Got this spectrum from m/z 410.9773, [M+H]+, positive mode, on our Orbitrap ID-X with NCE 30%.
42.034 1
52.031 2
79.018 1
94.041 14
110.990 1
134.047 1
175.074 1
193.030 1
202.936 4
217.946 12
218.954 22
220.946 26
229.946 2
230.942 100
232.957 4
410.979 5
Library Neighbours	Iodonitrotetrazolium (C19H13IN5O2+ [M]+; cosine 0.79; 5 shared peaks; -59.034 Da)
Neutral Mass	409.9698
Formula	C14H11IN4OS
Fragments	218.954 C6H6IN+, 217.946 C6H5IN+, 202.936 C6H4I+
Smiles	O=C(C)c1nnc(-c2cccs2)n1Nc1ccc(I)cc1
